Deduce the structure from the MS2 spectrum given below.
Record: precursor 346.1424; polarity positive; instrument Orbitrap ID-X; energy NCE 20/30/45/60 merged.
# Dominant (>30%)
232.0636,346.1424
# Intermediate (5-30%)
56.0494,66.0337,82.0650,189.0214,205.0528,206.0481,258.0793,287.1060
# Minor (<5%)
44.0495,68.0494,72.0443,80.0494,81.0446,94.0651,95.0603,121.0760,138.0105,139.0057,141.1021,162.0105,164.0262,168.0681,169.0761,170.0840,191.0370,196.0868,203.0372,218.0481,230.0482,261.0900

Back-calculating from [M+H]+, 346.1424 - 1.0073 yields a neutral mass of 345.1351 Da.
Elemental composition C17H20ClN5O (-1.5 ppm, RDBE 10), picked from 32 formulas within 5 ppm.
Candidate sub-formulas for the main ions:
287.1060 C15H16ClN4+, loss of C2H5NO
258.0793 C14H13ClN3+, loss of C3H8N2O
232.0636 C12H11ClN3+, loss of C5H10N2O
206.0481 C10H9ClN3+, loss of C7H12N2O
189.0214 C10H6ClN2+, loss of C7H15N3O
82.0650 C5H8N+, loss of C12H13ClN4O
66.0337 C4H4N+, loss of C13H17ClN4O
Possible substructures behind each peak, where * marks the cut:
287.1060 *CN1CCN(c2ccc(-c3ccccc3Cl)nn2)CC1
258.0793 *CCN(CC*)c1ccc(-c2ccccc2Cl)nn1
206.0481 *N(*)c1ccc(-c2ccccc2Cl)nn1
189.0214 *c1ccc(-c2ccccc2Cl)nn1
The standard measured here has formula C17H20ClN5O and structure CNC(=O)CN1CCN(c2ccc(-c3ccccc3Cl)nn2)CC1.
